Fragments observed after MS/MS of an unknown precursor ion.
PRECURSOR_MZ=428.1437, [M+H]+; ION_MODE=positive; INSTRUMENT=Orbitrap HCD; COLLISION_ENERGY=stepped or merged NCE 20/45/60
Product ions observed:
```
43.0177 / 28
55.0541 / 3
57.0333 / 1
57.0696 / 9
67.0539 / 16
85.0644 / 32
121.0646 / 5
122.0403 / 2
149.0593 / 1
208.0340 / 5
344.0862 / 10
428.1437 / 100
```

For [M+H]+ the neutral molecule weighs 428.1437 - 1.0073 = 427.1364.
Of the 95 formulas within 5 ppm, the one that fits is C22H22FN3O3S (-0.4 ppm, RDBE 13).
Major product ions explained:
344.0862 C17H15FN3O2S+, loss of C5H8O
208.0340 C9H7FN3S+, loss of C13H16O3
121.0646 C8H9O+, loss of C14H14FN3O2S
85.0644 C5H9O+, loss of C17H14FN3O2S
67.0539 C5H7+, loss of C17H16FN3O3S
57.0696 C4H9+, loss of C18H14FN3O3S; butyl cation
43.0177 C2H3O+, loss of C20H20FN3O2S
Which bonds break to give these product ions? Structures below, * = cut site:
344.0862 *n1c(SCC(=O)c2cccc(OC)c2)nnc1-c1ccc(F)cc1
121.0646 *CC(=O)c1cccc(*)c1
85.0644 *CC1CCCO1
All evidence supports C22H22FN3O3S with the connectivity COc1cccc(C(=O)CSc2nnc(-c3ccc(F)cc3)n2CC2CCCO2)c1.
